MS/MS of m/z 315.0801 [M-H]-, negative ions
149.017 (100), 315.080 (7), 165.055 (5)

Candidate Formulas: C17H9FN6 (+0.3 ppm), C8H20N4O5S2 (-0.4 ppm), C16H16N2O3S (-2.5 ppm), C16H13FN2O4 (+4.6 ppm), C9H16N8OS2 (-4.7 ppm); 32 CHNOPSFCl formulas within 5 ppm
Formula: C16H16N2O3S
Precursor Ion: C16H15N2O3S-
Smiles: n1c(NC(=O)C2CC(C)=CCC2C(=O)O)sc2ccccc12
Instrument: Orbitrap ID-X
Collision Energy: NCE 15%
